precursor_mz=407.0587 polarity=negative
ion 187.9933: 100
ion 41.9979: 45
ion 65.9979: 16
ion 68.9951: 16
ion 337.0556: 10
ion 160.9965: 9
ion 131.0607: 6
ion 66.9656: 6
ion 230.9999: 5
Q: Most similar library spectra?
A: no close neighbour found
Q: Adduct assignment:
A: [M-H]-
Q: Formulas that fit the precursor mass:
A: C15H10F6N4O3 (+0.7 ppm), C17H15Cl2FN6O (-2.1 ppm), C14H24Cl2FO6P (-2.9 ppm), C9H16Cl2F2N8O4 (+4.9 ppm); 133 CHNOPSFCl formulas within 5 ppm
Q: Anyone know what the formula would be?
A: C15H10F6N4O3
Q: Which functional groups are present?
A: urea, benzene ring, pyrimidine, trifluoromethyl
Q: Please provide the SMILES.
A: Cc1ccc(-n2c3c(c(=O)[nH]c2=O)C(C(F)(F)F)(C(F)(F)F)NC(=O)N3)cc1
Q: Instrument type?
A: Orbitrap ID-X
Q: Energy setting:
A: 60% (normalized)
